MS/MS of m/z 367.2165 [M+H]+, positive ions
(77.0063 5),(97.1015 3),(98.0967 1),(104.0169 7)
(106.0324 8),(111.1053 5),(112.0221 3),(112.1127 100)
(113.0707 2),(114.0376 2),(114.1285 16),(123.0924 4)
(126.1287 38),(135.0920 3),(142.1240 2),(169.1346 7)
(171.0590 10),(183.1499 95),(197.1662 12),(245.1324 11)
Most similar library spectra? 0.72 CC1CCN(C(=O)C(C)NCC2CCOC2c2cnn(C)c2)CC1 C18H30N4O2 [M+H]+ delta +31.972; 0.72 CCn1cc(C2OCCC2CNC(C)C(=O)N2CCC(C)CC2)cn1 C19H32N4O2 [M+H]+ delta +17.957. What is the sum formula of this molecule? C18H30N4O2S. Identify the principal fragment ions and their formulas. 197.1662 C11H21N2O+, 183.1499 C10H19N2O+, 126.1287 C8H16N+, 114.1285 C7H16N+, 112.1127 C7H14N+. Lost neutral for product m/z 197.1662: C7H10N2OS. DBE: 6. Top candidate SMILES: CCn1cc(C2CS(=O)CCN2CC(=O)N2C(C)CCCC2C)cn1. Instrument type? Bruker timsTOF Pro 2. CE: 40 eV. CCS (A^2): 186.1.
